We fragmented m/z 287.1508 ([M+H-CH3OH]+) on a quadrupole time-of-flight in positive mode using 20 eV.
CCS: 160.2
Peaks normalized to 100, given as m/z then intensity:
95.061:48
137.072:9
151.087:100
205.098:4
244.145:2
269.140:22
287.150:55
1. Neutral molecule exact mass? 318.1692
2. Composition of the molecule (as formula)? C16H22N4O3
3. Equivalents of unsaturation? 8
4. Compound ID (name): 2-[5-(methoxymethyl)furan-2-yl]-N-[(1-methyl-1H-pyrazol-4-yl)methyl]pyrrolidine-1-carboxamide
5. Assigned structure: COCc1ccc(C2CCCN2C(=O)NCc2cnn(C)c2)o1
